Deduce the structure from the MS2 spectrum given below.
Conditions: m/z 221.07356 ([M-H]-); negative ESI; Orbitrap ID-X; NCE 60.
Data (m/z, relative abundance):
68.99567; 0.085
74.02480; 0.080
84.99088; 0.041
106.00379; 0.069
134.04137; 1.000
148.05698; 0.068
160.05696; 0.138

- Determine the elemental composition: C11H11FN2O2
- Inferred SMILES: NC(Cc1c[nH]c2cc(F)ccc12)C(=O)O
- What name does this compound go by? 6-Fluoro-DL-tryptophan
